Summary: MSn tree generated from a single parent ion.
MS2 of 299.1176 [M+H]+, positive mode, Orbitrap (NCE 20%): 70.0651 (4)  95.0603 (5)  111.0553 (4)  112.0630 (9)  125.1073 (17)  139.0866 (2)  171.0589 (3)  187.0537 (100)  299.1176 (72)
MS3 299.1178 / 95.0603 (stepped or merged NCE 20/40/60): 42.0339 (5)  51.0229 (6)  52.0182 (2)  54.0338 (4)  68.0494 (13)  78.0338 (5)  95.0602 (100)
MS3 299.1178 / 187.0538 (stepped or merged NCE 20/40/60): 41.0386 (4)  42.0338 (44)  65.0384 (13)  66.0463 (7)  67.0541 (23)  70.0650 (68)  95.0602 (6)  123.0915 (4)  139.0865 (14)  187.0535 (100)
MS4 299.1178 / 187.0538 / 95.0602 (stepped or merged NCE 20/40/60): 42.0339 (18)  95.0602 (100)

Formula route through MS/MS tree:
C12H19N4O3S+, minus C7H12N2O3S gives C5H7N2+
C12H19N4O3S+, minus C5H8N2O gives C7H11N2O2S+, minus C2H4O2S gives C5H7N2+
{"formula": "C12H18N4O3S", "smiles": "CCn1nc(C)c(S(=O)(=O)NCCc2cnoc2)c1C"}
